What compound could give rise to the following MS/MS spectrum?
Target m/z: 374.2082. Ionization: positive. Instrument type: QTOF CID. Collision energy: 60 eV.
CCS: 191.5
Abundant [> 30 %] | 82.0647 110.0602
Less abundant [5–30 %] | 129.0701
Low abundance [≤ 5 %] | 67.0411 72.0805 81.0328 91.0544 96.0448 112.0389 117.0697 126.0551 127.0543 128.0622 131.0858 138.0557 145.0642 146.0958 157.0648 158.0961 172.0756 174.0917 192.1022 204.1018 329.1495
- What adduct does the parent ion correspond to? [M+H]+
- What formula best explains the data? C20H27N3O4
- Structure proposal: CN(C)CCN1CC(C(=O)N2CC(C(=O)O)C(c3ccccc3)C2)CC1=O
